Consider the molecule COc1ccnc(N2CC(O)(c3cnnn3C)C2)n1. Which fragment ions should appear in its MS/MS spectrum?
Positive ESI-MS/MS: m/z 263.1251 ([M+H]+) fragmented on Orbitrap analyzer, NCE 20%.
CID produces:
strong (>30%): 110.0599 126.0660 138.0661 176.0818 180.0766 204.0765 263.1247
medium (5-30%): 56.0495 70.0650 82.0650 98.0599 109.0396 152.0816 164.0818 166.0974 178.0975 189.0895 190.0973 217.1083
